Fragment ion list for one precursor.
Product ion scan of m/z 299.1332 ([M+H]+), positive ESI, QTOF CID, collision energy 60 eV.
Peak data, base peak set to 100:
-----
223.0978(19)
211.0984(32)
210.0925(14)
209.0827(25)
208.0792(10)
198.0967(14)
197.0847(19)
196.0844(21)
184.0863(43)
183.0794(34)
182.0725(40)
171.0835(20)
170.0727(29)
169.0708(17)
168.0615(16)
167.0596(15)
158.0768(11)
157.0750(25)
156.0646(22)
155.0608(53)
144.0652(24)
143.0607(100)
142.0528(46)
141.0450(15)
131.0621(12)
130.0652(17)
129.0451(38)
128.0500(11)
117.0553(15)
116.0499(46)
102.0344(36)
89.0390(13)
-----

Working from [M+H]+: M = 299.1332 - 1.0073 = 298.1259 Da.
31 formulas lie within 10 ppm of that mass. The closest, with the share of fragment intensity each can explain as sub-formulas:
C16H18N4S +2.4 ppm, 85%
C8H22N6O2S2 +4.6 ppm, 70%
C13H16F2N4O2 +6.0 ppm, 68%
C18H19ClN2 +7.5 ppm, 75%
C16H15FN4O +9.8 ppm, 80%
With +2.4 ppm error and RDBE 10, C16H18N4S fits the fragments better than the alternatives.
What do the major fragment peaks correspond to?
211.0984 C12H11N4+, loss of C4H8S
184.0863 C11H10N3+, loss of C5H9NS
183.0794 C11H9N3+, loss of C5H10NS
182.0725 C11H8N3+, loss of C5H11NS
170.0727 C10H8N3+, loss of C6H11NS
These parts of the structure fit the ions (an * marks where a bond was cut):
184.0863 *c1nc2cc(C)nn2c2ccccc12
183.0794 *c1nc2cc(C)nn2c2ccccc12
182.0725 *c1nc2cc(C)nn2c2ccccc12
170.0727 *c1cc2nc(*)c3ccccc3n2n1
Verdict: 4-{2-methylpyrazolo[1,5-a]quinazolin-5-yl}-1,4-thiazepane, formula C16H18N4S, SMILES Cc1cc2nc(N3CCCSCC3)c3ccccc3n2n1.
